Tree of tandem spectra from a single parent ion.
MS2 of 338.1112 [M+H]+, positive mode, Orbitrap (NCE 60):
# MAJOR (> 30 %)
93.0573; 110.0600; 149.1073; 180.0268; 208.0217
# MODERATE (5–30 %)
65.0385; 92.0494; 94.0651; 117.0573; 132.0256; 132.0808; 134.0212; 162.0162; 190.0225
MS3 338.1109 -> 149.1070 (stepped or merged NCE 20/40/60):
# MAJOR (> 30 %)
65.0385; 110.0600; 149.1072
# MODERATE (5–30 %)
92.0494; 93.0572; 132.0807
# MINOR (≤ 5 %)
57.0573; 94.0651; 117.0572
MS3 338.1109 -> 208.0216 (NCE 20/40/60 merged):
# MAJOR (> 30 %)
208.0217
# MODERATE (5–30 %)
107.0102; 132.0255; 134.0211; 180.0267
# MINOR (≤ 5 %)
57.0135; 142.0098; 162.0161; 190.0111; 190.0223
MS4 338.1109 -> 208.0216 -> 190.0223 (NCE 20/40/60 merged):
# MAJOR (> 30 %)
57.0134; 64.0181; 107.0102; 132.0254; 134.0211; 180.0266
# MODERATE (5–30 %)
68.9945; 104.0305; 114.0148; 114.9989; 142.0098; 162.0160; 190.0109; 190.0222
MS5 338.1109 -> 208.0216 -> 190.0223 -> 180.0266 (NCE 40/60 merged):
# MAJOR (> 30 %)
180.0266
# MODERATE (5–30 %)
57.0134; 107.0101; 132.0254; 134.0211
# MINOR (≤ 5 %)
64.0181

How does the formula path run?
C16H15F3N3O2+ -(C7H2F3NO2)-> C9H13N2+
C16H15F3N3O2+ -(C6H11FN2)-> C10H4F2NO2+
- Which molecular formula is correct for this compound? C16H14F3N3O2
- Structure, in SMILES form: O=C(c1cc(C(F)(F)F)c[nH]c1=O)N(Cc1ccccn1)C1CC1
